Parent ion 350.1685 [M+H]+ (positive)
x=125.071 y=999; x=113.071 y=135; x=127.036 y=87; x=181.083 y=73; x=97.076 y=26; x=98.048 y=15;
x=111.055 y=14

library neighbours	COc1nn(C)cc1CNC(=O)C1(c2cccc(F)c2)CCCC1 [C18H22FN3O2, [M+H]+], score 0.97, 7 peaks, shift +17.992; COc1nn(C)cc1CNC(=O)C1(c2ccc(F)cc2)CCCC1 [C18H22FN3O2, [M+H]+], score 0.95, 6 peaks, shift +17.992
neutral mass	349.1602
formula	C18H21F2N3O2
fragments	181.083 C11H11F2+, 127.036 C7H5F2+, 125.071 C6H9N2O+, 113.071 C5H9N2O+
smiles	COc1nn(C)cc1CNC(=O)C1(c2cc(F)cc(F)c2)CCCC1
instrument	Bruker timsTOF Pro 2
collision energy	40 eV
ccs	177.5
